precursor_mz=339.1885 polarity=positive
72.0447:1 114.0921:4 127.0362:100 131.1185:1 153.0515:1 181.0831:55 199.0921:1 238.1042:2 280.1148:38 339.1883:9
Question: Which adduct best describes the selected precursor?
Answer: [M+H]+
Question: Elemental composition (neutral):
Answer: C18H24F2N2O2
Question: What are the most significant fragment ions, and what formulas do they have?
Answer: 280.1148 C15H16F2NO2+; 181.0831 C11H11F2+; 127.0362 C7H5F2+; 114.0921 C6H12NO+
Question: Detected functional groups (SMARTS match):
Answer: amide; benzene ring; aryl fluoride
Question: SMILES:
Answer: CC(C)NC(=O)CCNC(=O)C1(c2ccc(F)cc2F)CCCC1
Question: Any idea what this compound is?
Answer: 3-{[1-(2,4-difluorophenyl)cyclopentyl]formamido}-N-(propan-2-yl)propanamide
Question: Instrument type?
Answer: Bruker timsTOF Pro 2
Question: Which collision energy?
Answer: stepped 20/40/60 eV
Question: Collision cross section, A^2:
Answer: 182.9
